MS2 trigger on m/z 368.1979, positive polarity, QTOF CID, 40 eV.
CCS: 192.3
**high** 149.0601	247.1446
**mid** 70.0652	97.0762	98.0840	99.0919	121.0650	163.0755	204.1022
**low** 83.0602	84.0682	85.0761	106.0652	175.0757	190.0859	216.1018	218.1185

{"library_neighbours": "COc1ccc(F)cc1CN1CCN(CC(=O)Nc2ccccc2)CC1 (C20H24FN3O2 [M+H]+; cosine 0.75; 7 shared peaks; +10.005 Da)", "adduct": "[M+H]+", "neutral_mass": "367.1896", "candidate_formulas": "C19H30NO4P (-1.7 ppm), C21H25N3O3 (+2.8 ppm), C19H27F2N3S (+3.4 ppm), C16H34ClN3S2 (+6.4 ppm), C19H24F3N3O (+9.5 ppm); 46 CHNOPSFCl formulas within 10 ppm", "formula": "C21H25N3O3", "fragments": "247.1446 C14H19N2O2+, 149.0601 C9H9O2+, 121.0650 C8H9O+", "smiles": "COC(=O)c1ccc(CN2CCN(CC(=O)Nc3ccccc3)CC2)cc1", "name": "methyl 4-({4-[(phenylcarbamoyl)methyl]piperazin-1-yl}methyl)benzoate"}
